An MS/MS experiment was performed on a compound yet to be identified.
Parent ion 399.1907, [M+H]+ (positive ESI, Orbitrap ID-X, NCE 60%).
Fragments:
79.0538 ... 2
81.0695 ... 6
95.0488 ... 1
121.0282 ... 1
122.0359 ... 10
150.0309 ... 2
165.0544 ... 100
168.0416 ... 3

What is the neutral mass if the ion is [M+H]+? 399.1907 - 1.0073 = 398.1834 Da.
Even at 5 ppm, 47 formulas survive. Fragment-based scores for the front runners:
C17H27ClN6O3 +0.3 ppm, 100%
C16H27N6O4P +0.7 ppm, 100%
C22H26N2O5 -1.9 ppm, 100%
Equal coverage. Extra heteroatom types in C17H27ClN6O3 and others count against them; C22H26N2O5 stands (-1.9 ppm, RDBE 11).
Fragments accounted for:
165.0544 C9H9O3+, loss of C13H18N2O2
122.0359 C7H6O2+, loss of C15H21N2O3
81.0695 C6H9+, loss of C16H18N2O5
Cleaved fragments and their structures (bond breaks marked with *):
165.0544 *C(=O)c1cccc(OC)c1OC
81.0695 *C1CCCC(*)C1
Our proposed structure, COc1cccc(C(=O)NC2CCCC(OC(=O)Nc3ccccc3)C2)c1OC, matches the formula C22H26N2O5.
